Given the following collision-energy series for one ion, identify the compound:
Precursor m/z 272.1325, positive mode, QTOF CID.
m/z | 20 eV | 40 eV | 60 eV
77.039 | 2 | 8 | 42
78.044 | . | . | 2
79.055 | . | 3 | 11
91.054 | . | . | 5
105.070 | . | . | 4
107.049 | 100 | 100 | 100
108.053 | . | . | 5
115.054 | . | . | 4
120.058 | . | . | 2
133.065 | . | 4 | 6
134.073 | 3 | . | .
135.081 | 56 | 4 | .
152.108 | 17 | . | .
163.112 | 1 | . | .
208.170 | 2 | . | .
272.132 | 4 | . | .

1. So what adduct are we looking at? [M+H]+
2. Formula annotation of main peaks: 152.108 C9H14NO+; 135.081 C9H11O+; 107.049 C7H7O+; 79.055 C6H7+; 77.039 C6H5+
3. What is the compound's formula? C13H21NO3S
4. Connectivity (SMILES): CCCCS(=O)(=O)NCCCc1ccc(O)cc1
